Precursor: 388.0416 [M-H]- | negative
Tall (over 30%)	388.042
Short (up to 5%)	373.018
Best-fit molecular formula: C19H16ClNO4S. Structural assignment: c1(OC)ccc(Oc2ccc(NS(=O)(=O)c3ccc(Cl)cc3)cc2)cc1. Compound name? 4-chloro-N-[4-(4-methoxyphenoxy)phenyl]benzenesulfonamide. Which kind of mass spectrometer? Orbitrap ID-X. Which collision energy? 20% (normalized).
